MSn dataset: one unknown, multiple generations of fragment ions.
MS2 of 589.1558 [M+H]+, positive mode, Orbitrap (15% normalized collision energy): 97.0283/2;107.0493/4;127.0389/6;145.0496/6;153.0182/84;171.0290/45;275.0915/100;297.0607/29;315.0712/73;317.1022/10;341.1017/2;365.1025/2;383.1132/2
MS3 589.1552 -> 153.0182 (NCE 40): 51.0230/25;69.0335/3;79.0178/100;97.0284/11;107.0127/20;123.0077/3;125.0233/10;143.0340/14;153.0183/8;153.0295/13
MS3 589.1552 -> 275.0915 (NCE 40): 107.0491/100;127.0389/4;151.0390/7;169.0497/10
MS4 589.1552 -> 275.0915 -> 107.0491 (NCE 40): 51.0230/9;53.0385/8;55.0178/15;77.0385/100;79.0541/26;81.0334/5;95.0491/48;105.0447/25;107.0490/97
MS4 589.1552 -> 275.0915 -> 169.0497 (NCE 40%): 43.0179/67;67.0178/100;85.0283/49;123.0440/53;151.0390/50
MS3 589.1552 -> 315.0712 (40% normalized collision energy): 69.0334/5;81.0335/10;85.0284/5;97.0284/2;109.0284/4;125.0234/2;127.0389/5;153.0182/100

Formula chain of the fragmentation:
C28H29O14+ -(C21H24O10)-> C7H5O4+
C28H29O14+ -(C13H14O9)-> C15H15O5+ -(C8H8O4)-> C7H7O+
C28H29O14+ -(C13H14O9)-> C15H15O5+ -(C7H6O)-> C8H9O4+
C28H29O14+ -(C15H14O5)-> C13H15O9+
{"formula": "C28H28O14", "smiles": "O=C(OCC1OC(Oc2cc(O)c(C(=O)CCc3ccc(O)cc3)c(O)c2)C(O)C(O)C1O)c1cc(O)c(O)c(O)c1"}
